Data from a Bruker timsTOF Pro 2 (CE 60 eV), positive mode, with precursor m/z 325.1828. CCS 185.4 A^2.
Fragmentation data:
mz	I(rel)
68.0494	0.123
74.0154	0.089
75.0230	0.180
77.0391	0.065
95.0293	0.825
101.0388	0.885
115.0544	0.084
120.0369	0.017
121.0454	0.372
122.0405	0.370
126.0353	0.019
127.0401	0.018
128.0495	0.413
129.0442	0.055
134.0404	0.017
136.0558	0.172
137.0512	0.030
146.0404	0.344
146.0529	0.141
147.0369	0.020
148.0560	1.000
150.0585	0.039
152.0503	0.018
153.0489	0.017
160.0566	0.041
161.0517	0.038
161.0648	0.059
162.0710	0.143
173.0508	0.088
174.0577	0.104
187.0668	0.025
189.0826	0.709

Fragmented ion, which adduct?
[M+H]+
Monoisotopic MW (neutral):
324.1750
Identify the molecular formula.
C19H21FN4
Calc. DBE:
11
Anyone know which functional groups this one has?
secondary amine; benzene ring; pyridine; pyrazole; aryl fluoride
What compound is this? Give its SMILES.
Cc1nn(-c2cccc(F)c2)cc1CNC(C)Cc1ccncc1
